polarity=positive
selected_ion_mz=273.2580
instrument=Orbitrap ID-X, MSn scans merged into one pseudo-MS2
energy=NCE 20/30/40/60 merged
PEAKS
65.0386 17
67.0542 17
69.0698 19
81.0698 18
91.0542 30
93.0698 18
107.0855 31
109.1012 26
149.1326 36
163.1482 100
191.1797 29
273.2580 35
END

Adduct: [M+H-2H2O]+
Candidate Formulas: C20H36O2 (+1.0 ppm)
Formula: C20H36O2
Class: Diterpenoids
Np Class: Terpenoids / Diterpenoids / Labdane diterpenoids
Smiles: C=CC(C)(O)CCC1C(C)(O)CCC2C(C)(C)CCCC21C
Name: Sclareol
Reported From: Salvia sclarea, Cistus creticus, among others
